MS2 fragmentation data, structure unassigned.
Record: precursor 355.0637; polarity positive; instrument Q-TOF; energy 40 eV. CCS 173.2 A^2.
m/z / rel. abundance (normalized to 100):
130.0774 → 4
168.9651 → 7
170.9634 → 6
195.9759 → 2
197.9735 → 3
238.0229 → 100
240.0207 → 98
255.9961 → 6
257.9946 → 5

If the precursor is [M+H]+, then M = 355.0637 - 1.0073 = 354.0564 Da.
The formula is C15H19BrN2O3 (-4.2 ppm, RDBE 7).
Identify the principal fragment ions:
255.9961 C10H11BrNO2+, loss of C5H9NO
238.0229 C11H13BrN+, loss of C4H7NO3
168.9651 C7H6Br+, loss of C8H14N2O3
With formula C15H19BrN2O3, the structure that explains the spectrum is C(=O)(C(c1cccc(Br)c1)N1CCCC1)N(C)CC(=O)O.
